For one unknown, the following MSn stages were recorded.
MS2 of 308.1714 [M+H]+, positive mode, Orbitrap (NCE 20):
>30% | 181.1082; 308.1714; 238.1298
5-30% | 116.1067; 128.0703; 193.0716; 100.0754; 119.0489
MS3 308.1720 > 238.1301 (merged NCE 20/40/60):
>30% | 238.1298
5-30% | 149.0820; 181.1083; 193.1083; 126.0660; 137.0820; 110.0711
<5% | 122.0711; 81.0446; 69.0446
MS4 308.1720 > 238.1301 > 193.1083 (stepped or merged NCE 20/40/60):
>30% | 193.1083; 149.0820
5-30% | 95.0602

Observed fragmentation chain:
C14H22N5O3+ -(C4H6O)-> C10H16N5O2+ -(CH3NO)-> C9H13N4O+
Anyone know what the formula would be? C14H21N5O3. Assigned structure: C(=O)(CNC(=O)CCC)Nc1cnc(N2CCOCC2)nc1.
